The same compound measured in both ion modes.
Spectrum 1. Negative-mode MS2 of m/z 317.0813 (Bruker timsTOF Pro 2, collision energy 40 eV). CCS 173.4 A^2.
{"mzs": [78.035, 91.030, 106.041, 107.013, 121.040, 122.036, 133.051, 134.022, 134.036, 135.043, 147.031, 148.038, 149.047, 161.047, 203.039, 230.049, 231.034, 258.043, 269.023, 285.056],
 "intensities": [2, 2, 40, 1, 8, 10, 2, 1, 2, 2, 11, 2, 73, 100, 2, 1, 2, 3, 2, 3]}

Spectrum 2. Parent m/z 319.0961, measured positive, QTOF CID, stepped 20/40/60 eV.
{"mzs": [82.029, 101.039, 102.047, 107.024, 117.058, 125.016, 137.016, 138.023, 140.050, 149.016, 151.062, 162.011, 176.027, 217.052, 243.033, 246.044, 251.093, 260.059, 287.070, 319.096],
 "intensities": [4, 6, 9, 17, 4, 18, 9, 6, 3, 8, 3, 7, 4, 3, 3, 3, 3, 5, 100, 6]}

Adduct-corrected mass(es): 318.0886 from 317.0813 as [M-H]-; 318.0888 from 319.0961 as [M+H]+.
Q: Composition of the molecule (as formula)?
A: C15H15ClN4O2
Q: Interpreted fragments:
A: from the [M-H]- precursor, 161.047 C7H5N4O-, 149.047 C6H5N4O-, 147.031 C6H3N4O-, 122.036 C5H4N3O-, 106.041 C5H4N3-
Q: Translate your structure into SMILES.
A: COC(CNc1ncnc2onc(C)c12)c1ccc(Cl)cc1
